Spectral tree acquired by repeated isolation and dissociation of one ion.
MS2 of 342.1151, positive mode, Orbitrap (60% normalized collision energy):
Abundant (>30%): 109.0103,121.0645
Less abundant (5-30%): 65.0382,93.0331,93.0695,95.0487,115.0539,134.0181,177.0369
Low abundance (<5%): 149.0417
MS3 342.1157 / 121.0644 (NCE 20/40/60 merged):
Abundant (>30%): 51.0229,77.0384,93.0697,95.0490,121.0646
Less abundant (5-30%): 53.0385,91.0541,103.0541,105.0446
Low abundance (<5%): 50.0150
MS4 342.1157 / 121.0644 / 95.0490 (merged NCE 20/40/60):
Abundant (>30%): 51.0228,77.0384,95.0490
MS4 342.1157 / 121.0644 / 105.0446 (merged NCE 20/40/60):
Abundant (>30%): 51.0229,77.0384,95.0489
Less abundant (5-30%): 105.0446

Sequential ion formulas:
C19H20NO3S+, minus C11H11NO2S gives C8H9O+, minus C2H2 gives C6H7O+
1. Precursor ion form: [M+H]+
2. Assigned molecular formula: C19H19NO3S
3. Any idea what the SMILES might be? c1cccc(OC(C)C(=O)NCC(c2ccsc2)c2ccco2)c1
